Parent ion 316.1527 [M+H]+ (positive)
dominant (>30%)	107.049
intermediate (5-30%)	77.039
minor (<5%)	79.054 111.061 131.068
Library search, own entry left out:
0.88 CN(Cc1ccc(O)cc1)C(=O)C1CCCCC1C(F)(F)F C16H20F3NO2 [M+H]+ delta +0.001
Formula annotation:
C16H20F3NO2
Mass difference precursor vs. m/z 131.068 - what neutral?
C9H12FNO2
Identify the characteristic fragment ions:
77.039 = phenyl
Tentative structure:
CN(Cc1cccc(O)c1)C(=O)C1CCCCC1C(F)(F)F
Instrument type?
Bruker timsTOF Pro 2
Collision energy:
40 eV
CCS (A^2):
165.8
